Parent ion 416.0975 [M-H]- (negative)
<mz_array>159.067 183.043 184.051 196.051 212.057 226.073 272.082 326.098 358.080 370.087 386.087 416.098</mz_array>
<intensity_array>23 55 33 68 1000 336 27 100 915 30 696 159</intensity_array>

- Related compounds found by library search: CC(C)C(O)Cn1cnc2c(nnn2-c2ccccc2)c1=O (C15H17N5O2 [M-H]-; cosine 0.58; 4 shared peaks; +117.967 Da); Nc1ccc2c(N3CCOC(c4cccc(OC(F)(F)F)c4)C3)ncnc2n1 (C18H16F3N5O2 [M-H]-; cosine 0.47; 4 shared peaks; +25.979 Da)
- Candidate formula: C19H14F3N5O3
- Proposed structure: O=c1c2nnn(-c3ccccc3)c2ncn1CC(O)c1ccc(OC(F)(F)F)cc1
- Instrument: Orbitrap ID-X
- Energy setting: NCE 15
